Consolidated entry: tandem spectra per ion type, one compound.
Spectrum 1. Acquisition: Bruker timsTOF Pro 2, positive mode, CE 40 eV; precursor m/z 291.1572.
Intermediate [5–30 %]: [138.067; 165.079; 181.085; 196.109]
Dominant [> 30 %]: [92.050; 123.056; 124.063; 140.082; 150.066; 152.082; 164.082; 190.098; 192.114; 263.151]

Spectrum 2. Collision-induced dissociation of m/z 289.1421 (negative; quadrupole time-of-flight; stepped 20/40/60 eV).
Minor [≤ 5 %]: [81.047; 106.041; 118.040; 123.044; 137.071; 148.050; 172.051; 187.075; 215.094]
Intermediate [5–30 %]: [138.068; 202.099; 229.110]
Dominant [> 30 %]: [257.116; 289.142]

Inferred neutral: 290.1499 from 291.1572 as [M+H]+, 290.1494 from 289.1421 as [M-H]-
{"formula": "C13H18N6O2", "fragments": "from the [M-H]- precursor, 257.116 C12H13N6O-, 202.099 C11H12N3O-, 138.068 C6H8N3O-", "smiles": "COc1nc(C)cc(N2CC(OC)C(c3c[nH]nn3)C2)n1"}
